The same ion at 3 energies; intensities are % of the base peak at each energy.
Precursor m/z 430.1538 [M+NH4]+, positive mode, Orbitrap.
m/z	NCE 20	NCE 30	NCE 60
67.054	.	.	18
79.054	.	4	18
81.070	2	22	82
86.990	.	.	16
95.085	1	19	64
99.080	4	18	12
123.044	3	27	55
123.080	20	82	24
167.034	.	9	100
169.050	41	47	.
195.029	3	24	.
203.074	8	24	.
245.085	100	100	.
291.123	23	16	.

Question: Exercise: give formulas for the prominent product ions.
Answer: 291.123 C16H19O5+, 86.990 C3H3OS+
Question: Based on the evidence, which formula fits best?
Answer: C19H24O8S
Question: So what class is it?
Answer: Phenylpropanoids and polyketides > Macrolides and analogues
Question: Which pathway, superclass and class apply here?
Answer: Polyketides > Macrolides
Question: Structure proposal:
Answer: c1c(O)cc(O)c2c1CC(=O)OC(C)CCCC(SCC(O)C(=O)O)CC2=O
Question: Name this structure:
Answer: Sumalarin C
Question: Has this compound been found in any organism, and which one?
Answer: Penicillium sumatraense
